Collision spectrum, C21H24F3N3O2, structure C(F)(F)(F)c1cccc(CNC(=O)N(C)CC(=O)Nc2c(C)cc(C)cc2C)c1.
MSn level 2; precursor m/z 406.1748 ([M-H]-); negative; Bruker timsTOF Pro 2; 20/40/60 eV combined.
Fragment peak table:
- high [> 30 %]: 205.1348, 256.0471, 271.0688
- mid [5–30 %]: 97.0041, 97.0076, 134.0968, 134.0991, 271.0738
